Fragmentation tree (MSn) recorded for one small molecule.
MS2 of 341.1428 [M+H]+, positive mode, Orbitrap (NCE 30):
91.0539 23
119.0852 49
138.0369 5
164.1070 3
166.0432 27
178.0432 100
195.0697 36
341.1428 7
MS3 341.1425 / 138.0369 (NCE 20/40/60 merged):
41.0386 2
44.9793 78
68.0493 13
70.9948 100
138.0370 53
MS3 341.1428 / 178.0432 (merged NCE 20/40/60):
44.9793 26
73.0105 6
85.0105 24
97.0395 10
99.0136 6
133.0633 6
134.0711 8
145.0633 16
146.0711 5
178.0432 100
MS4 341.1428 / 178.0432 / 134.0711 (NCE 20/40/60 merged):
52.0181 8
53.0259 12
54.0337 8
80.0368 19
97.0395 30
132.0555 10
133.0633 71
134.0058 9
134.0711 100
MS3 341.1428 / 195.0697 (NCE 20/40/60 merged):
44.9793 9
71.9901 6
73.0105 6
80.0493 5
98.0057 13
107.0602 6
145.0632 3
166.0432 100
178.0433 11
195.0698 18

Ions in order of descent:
C18H21N4OS+, minus C10H13NO gives C8H8N3S+, minus CS gives C7H8N3+
C18H21N4OS+, minus C10H10O gives C8H11N4S+
- Formula: C18H20N4OS
- Tentative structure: CCC(C(=O)NCCc1csc(-n2cccn2)n1)c1ccccc1
